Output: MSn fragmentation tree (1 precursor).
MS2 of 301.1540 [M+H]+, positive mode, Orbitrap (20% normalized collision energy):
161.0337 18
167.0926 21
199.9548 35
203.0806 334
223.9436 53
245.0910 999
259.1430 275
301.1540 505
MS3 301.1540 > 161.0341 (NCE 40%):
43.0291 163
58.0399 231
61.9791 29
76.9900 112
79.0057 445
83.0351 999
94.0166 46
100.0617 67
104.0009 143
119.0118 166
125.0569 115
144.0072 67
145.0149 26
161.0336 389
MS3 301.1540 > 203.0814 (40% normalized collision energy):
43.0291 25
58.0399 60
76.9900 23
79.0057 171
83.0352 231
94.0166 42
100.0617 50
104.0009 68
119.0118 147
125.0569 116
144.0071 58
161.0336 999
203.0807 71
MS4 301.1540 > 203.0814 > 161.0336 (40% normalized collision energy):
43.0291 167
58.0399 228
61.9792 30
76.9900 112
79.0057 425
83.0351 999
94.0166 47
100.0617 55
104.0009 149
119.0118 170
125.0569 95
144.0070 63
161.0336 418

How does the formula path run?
C12H22ClN6O+ -(C6H10O)-> C6H12ClN6+ -(C3H6)-> C3H6ClN6+
Identify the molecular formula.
C12H21ClN6O
SMILES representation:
CCCCN(NC(C)=O)c1nc(Cl)nc(NC(C)C)n1
